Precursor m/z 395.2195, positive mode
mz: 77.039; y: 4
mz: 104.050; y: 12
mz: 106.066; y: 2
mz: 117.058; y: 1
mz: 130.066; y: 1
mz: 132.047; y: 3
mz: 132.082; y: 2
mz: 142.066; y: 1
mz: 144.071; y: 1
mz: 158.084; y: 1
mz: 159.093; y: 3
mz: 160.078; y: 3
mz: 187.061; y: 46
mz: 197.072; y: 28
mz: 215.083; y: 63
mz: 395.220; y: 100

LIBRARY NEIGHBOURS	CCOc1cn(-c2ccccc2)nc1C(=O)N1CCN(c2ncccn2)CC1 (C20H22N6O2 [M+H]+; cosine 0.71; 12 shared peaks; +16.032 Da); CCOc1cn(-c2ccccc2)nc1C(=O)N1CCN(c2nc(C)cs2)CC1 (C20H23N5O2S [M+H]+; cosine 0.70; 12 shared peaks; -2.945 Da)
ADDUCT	[M+H]+
CANDIDATE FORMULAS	C16H29F3N6S (-1.1 ppm), C21H26N6O2 (+1.3 ppm), C10H29ClF2N10O2 (-2.4 ppm), C29H27F (+6.5 ppm), C22H31FO5 (-8.4 ppm); 65 CHNOPSFCl formulas within 10 ppm
FORMULA	C21H26N6O2
PRECURSOR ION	C21H27N6O2+
FRAGMENTS	215.083 C12H11N2O2+; 197.072 C12H9N2O+; 77.039 C6H5+
SMILES	CCOc1cn(-c2ccccc2)nc1C(=O)N1CCC(c2n[nH]c(CC)n2)CC1
INSTRUMENT	Bruker timsTOF Pro 2
COLLISION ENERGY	stepped 20/40/60 eV
CCS	203.8
